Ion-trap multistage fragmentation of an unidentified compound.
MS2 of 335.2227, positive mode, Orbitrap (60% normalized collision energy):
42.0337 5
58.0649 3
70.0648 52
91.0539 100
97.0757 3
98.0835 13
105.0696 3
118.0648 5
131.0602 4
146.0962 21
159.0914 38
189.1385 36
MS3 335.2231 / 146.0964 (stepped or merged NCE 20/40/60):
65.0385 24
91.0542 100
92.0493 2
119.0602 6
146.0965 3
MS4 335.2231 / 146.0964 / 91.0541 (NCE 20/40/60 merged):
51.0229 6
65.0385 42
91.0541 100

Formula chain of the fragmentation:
C21H27N4+, minus C11H15N3 gives C10H12N+, minus C3H5N gives C7H7+
1. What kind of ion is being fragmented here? [M+H]+
2. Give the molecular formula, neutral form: C21H26N4
3. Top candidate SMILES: c1ccc2c(c1)nc(CN1CCN(Cc3ccccc3)CC1)n2CC
